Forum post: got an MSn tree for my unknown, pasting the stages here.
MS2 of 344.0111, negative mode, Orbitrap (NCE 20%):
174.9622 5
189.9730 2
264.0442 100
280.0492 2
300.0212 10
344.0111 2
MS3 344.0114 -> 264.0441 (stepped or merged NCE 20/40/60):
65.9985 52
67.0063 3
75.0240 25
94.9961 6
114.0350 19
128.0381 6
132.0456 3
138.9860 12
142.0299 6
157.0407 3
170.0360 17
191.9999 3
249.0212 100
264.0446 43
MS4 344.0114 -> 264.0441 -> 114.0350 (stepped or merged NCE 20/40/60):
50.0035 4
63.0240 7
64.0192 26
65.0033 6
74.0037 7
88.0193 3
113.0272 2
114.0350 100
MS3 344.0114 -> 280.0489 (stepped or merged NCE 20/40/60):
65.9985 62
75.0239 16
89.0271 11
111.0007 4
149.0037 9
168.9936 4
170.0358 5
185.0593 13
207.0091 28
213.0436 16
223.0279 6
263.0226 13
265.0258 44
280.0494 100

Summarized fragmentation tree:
C12H11ClN3O5S- -(CHClO2)-> C11H10N3O3S-
{"adduct": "[M-H]-", "formula": "C12H12ClN3O5S", "smiles": "c1c(NS(=O)(=O)c2ccc(C(=O)O)c(Cl)c2)nn(C)c1OC", "name": "2-chloro-4-[(5-methoxy-1-methyl-1H-pyrazol-3-yl)sulfamoyl]benzoic acid"}
